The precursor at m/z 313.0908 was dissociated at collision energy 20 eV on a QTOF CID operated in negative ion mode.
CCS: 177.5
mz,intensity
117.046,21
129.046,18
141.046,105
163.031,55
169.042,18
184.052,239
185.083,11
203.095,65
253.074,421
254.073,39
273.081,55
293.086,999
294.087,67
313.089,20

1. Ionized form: [M-H]-
2. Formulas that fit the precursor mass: C13H13F3N4O2 (-3.1 ppm), C9H18N2O10 (+6.1 ppm), C11H15FN6O2S (+6.2 ppm); 58 CHNOPSFCl formulas within 10 ppm
3. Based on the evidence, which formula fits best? C13H13F3N4O2
4. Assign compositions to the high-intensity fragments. 293.086 C13H11F2N4O2-, 273.081 C13H10FN4O2-, 253.074 C13H9N4O2-, 184.052 C10H6N3O-
5. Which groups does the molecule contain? amide; benzene ring; pyrazole; trifluoromethyl
6. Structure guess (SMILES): O=C(CC(F)(F)F)NCCNC(=O)c1[nH]nc2ccccc12
